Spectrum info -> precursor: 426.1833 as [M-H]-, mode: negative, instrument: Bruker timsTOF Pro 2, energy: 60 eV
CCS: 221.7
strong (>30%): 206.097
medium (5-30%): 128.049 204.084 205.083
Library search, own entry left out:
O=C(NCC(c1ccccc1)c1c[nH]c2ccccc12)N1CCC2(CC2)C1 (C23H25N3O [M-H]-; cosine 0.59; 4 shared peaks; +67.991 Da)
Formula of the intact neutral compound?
C26H25N3O3
Inferred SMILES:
O=C(NC1CCN(C(=O)c2ccco2)CC1)c1cc2ccccc2n1Cc1ccccc1
